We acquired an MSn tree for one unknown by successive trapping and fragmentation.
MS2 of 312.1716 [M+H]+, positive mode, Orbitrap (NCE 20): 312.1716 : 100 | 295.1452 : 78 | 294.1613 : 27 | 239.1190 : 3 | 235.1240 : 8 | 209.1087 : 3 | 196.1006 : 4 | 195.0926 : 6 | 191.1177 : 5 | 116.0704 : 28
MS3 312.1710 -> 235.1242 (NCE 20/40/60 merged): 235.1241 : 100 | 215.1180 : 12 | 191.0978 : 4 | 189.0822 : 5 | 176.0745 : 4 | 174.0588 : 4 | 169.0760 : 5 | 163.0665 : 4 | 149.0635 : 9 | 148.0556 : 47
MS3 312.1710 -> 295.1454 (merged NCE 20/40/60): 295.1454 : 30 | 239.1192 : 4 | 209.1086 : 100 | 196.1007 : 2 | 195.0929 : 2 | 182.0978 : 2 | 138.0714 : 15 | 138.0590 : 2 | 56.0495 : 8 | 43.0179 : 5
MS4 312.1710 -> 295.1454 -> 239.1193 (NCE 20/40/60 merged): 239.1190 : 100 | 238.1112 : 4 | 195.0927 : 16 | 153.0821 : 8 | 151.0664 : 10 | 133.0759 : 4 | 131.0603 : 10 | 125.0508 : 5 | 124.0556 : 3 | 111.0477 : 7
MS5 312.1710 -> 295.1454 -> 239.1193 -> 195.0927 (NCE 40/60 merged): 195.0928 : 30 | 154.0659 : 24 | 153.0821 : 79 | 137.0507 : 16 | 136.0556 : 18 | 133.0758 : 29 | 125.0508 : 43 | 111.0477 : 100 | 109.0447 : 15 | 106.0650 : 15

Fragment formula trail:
C15H23FN3O3+ -(C2H7NO2)-> C13H16FN2O+
C15H23FN3O3+ -(H3N)-> C15H20FN2O3+ -(C3H4O)-> C12H16FN2O2+ -(C2H4O)-> C10H12FN2O+
{"formula": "C15H22FN3O3", "smiles": "CC(=O)N(CC(O)CN)c1ccc(N2CCOCC2)c(F)c1", "name": "BL6BV7F8EG"}
